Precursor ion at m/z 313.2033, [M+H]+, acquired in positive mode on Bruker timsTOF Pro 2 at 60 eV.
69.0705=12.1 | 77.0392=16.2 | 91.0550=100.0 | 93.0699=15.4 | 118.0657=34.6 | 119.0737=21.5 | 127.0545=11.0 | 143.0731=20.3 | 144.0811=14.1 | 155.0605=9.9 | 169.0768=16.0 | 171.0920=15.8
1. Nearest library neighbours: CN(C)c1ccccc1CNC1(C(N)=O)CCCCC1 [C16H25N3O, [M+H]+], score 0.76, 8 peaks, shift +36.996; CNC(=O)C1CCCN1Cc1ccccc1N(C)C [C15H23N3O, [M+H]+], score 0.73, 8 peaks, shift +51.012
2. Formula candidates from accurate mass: C15H25FN4O2 (-0.4 ppm), C18H24N4O (+3.2 ppm), C8H22F2N10O (+4.5 ppm), C15H28N4OS (-7.6 ppm); 18 CHNOPSFCl formulas within 10 ppm
3. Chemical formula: C18H24N4O
4. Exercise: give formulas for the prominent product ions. 119.0737 C8H9N+; 118.0657 C8H8N+; 91.0550 C7H7+
5. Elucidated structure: CN(CC1CCC1)C(=O)NCc1ccc(Cn2cccn2)cc1
